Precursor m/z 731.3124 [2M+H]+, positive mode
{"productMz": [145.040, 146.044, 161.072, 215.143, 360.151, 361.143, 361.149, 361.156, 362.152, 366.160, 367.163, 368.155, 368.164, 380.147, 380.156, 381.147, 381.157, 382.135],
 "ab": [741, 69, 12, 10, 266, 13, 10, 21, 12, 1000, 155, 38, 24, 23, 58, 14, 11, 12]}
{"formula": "C16H23N5O3S", "fragments": "145.040 C8H5N2O+", "rdbe": "8", "smiles": "CCN(CC)S(=O)(=O)N1CCN(C(=O)c2ccc3[nH]cnc3c2)CC1", "instrument": "Bruker timsTOF Pro 2", "collision_energy": "20/40/60 eV combined", "ccs": "265.1"}
